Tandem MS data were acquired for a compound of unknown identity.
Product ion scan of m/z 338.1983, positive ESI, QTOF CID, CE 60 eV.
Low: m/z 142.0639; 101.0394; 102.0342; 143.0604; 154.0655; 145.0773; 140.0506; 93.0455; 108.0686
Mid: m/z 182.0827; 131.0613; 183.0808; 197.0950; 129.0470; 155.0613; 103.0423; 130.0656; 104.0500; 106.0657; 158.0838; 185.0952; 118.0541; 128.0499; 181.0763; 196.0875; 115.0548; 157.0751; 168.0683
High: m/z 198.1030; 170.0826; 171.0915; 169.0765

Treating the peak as [M+H]+ leaves a neutral of 338.1983 - 1.0073 = 337.1910 Da.
Note: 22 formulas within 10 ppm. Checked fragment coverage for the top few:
C16H24FN5O2 -1.1 ppm, 57%
C19H23N5O +2.3 ppm, 96%
C11H27N7O3S +4.2 ppm, 65%
Record: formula C19H23N5O; mass accuracy +2.3 ppm; RDBE 11; chosen by fragment support.
Interpreting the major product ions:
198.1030 C12H12N3+, loss of C7H12N2O
182.0827 C12H10N2+, loss of C7H14N3O
171.0915 C11H11N2+, loss of C8H13N3O
170.0826 C11H10N2+, loss of C8H14N3O
169.0765 C11H9N2+, loss of C8H15N3O
These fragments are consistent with N-(2-cyano-2-methylethyl)-N-ethyl-2-{[4-(4-methylpyrimidin-2-yl)phenyl]amino}acetamide, C19H23N5O (CCN(CC(C)C#N)C(=O)CNc1ccc(-c2nccc(C)n2)cc1).
